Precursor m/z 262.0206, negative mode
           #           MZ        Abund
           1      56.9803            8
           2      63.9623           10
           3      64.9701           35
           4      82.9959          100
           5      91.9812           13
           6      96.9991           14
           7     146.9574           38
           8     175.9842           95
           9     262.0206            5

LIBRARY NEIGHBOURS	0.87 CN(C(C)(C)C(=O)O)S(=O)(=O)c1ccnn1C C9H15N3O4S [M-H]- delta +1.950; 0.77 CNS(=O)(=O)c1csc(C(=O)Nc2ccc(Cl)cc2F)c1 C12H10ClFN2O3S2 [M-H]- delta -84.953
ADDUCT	[M-H]-
FORMULA	C9H13NO4S2
SMILES	CN(C(C)(C)C(=O)O)S(=O)(=O)c1cccs1
INSTRUMENT	Orbitrap ID-X, MSn scans merged into one pseudo-MS2
COLLISION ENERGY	merged NCE 20/30/40/60
